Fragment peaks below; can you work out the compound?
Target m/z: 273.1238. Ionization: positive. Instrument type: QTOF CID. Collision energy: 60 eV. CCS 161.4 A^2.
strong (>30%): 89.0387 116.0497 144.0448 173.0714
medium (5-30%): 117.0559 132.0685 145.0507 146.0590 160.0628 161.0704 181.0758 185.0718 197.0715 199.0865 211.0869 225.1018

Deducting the [M+H]+ adduct from the precursor gives 273.1238 - 1.0073 = 272.1165 Da.
The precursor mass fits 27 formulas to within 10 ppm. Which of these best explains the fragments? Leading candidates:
C15H16N2O3 +1.6 ppm, 100%
C9H17N6O2P +5.4 ppm, 68%
C8H13FN8O2 +7.3 ppm, 94%
C13H13FN6 -7.5 ppm, 100%
Fragment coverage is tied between C15H16N2O3 and C13H13FN6; the assignment is C15H16N2O3 (+1.6 ppm, RDBE 9).
The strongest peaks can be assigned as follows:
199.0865 C12H11N2O+, loss of C3H6O2 (methyl acetate or propionic acid)
197.0715 C12H9N2O+, loss of C3H8O2
185.0718 C11H9N2O+, loss of C4H8O2
173.0714 C10H9N2O+, loss of C5H8O2
160.0628 C9H8N2O+, loss of C6H9O2
146.0590 C9H8NO+, loss of C6H9NO2
144.0448 C9H6NO+, loss of C6H11NO2
132.0685 C8H8N2+, loss of C7H9O3
116.0497 C8H6N+, loss of C7H11NO3
Rough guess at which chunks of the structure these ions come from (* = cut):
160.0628 *N(*)c1ccc2cccc(O)c2n1
146.0590 *c1ccc2cccc(O)c2n1
144.0448 *c1ccc2cccc(O)c2n1
Annotation: O=C(O)C1CCN(c2ccc3cccc(O)c3n2)CC1, C15H16N2O3
